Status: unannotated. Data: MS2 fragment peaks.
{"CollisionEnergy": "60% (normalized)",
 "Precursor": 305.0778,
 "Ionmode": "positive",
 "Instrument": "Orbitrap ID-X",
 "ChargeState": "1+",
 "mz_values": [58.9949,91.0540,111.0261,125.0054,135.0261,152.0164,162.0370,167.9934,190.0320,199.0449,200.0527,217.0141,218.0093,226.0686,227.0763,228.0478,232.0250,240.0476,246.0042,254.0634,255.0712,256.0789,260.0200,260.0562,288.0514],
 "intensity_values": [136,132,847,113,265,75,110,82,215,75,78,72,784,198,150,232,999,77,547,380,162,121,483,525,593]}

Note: [M+H]+ assumed; M = 305.0778 - 1.0073 = 304.0705 Da.
Searched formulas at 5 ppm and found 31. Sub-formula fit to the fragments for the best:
C9H15F3N2O4S +0.2 ppm, 91%
C15H16N2OS2 +0.4 ppm, 100%
C11H13FN2O7 -0.5 ppm, 57%
C7H9F5N6O2 -0.6 ppm, 56%
Looks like C15H16N2OS2 is the answer: fragments fit, +0.4 ppm, RDBE 9.
Product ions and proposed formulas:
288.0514 C15H14NOS2+, loss of ammonia (H3N)
260.0562 C14H14NS2+, loss of formamide (or NH3 + CO) (CH3NO)
246.0042 C12H8NOS2+, loss of C3H9N
232.0250 C12H10NS2+, loss of C3H7NO
218.0093 C11H8NS2+, loss of C4H9NO
Taken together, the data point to Cc1ccc(C=Nc2sc3c(c2C(N)=O)CCCC3)s1 (C15H16N2OS2).
